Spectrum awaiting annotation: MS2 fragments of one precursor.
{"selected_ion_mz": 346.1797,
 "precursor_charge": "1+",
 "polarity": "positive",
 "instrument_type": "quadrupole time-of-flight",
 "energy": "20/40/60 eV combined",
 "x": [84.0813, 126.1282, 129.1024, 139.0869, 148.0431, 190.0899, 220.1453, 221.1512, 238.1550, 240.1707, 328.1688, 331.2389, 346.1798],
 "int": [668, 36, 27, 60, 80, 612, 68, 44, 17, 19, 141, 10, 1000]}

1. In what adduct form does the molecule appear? [M+H]+
2. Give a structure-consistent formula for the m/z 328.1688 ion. C15H26N3O3S+
3. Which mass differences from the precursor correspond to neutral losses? H2O (water) to 328.1688
4. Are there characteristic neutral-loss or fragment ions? 84.0813 = tetrahydropyridinium (piperidine type)
5. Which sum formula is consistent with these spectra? C15H27N3O4S
6. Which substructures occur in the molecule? amide, lactam, sulfonamide, piperidine
7. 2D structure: CCCS(=O)(=O)N1CCCCC1C(=O)NCCC1CCC(=O)N1
